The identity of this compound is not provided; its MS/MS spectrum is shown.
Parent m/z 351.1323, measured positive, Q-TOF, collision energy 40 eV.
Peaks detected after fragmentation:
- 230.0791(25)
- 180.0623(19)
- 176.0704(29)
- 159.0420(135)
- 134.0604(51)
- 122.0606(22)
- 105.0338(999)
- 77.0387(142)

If [M+H]+ is correct, the neutral compound is 351.1323 - 1.0073 = 350.1250 Da.
Of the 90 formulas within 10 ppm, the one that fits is C18H17F3N2O2 (+2.3 ppm, RDBE 10).
Top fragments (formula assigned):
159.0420 C8H6F3+, loss of C10H12N2O2
134.0604 C8H8NO+, loss of C10H10F3NO
105.0338 C7H5O+, loss of C11H13F3N2O; benzoyl
77.0387 C6H5+, loss of C12H13F3N2O2; phenyl
Assigned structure O=C(CCNC(=O)c1ccccc1)NCc1cccc(C(F)(F)F)c1; molecular formula C18H17F3N2O2.
